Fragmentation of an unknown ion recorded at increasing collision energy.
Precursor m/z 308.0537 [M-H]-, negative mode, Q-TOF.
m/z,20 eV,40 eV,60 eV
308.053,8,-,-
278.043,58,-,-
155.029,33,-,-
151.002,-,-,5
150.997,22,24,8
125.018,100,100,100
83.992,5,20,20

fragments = 278.043 C12H12N3OS2-, 155.029 C6H7N2OS-, 150.997 C6H3N2OS-, 125.018 C5H5N2S-, 83.992 C3H2NS-
formula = C13H15N3O2S2
smiles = Cc1ccc(CNC(=O)Nc2nc3c(s2)COCC3)s1
